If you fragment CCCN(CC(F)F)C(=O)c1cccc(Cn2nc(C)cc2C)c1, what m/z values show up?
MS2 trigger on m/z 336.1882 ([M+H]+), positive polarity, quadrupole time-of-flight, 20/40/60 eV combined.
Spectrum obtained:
91.055	550
119.050	831	C8H7O+
213.103	79	C13H13N2O+
240.121	64	C13H16F2NO+
336.189	999	C18H24F2N3O+
CCS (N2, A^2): 179.3
